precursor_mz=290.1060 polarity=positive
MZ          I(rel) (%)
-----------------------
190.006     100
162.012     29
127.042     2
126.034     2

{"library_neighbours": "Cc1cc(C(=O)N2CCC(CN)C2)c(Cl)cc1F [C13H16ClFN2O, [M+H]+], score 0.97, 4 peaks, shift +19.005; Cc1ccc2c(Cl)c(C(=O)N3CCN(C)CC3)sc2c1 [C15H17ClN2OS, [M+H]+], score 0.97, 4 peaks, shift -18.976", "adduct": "[M+H]+", "formula": "C15H16ClN3O", "smiles": "c1cc(Cl)c2cccnc2c1C(=O)N1CCC(CN)C1", "instrument": "Bruker timsTOF Pro 2", "collision_energy": "40 eV"}
